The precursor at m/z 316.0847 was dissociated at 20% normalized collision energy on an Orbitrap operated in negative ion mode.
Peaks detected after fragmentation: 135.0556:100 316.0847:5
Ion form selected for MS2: [M-H]-. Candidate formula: C16H16ClN3O2. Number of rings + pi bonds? 10. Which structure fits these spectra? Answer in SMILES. O=C(NCCn1cnc(C2CC2)cc1=O)c1ccc(Cl)cc1.
